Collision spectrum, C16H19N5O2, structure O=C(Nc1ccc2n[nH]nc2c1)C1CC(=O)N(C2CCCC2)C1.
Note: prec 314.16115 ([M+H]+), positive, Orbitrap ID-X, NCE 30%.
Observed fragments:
strong (>30%): 98.09628 135.06639
medium (5-30%): 84.04425 107.06028 217.07207 246.09842
weak (<5%): 69.06977 130.04977 161.07086 189.06456 189.07811 314.16089
